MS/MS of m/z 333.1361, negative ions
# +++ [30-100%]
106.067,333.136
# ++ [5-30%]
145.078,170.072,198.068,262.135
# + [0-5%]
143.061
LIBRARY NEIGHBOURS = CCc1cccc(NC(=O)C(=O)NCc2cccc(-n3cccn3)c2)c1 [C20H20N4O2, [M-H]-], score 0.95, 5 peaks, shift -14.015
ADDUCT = [M-H]-
CANDIDATE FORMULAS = C19H18N4O2 (+1.2 ppm), C16H19FN4O3 (-2.2 ppm), C15H26O6S (-4.9 ppm); 58 CHNOPSFCl formulas within 10 ppm
FORMULA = C19H18N4O2
FRAGMENTS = 198.068 C11H8N3O-, 170.072 C10H8N3-, 145.078 C9H9N2-, 143.061 C9H7N2-, 106.067 C7H8N-
SMILES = Cc1cccc(NC(=O)C(=O)NCc2cccc(-n3cccn3)c2)c1
INSTRUMENT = Bruker timsTOF Pro 2
COLLISION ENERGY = 20 eV
CCS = 186.3
